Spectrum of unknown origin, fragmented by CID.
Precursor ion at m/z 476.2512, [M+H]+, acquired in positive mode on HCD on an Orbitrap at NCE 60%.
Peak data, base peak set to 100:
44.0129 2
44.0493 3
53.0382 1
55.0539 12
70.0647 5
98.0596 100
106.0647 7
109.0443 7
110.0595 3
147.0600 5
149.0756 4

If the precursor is [M+H]+, then M = 476.2512 - 1.0073 = 475.2439 Da.
formula_candidates=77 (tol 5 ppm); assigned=C29H31F2N3O; error=+0.9 ppm; rdbe=15
What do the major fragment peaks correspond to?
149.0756 C10H10F+, loss of C19H22FN3O
147.0600 C10H8F+, loss of C19H24FN3O
109.0443 C7H6F+, loss of C22H26FN3O; fluorobenzyl
106.0647 C7H8N+, loss of C22H24F2N2O
98.0596 C5H8NO+, loss of C24H24F2N2
70.0647 C4H8N+, loss of C25H24F2N2O
55.0539 C4H7+, loss of C25H25F2N3O
Substructure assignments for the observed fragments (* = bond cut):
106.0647 *CN(*)c1ccccc1
Which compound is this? Fluspirilene, C29H31F2N3O, SMILES O=C1NCN(c2ccccc2)C12CCN(CCCC(c1ccc(F)cc1)c1ccc(F)cc1)CC2.
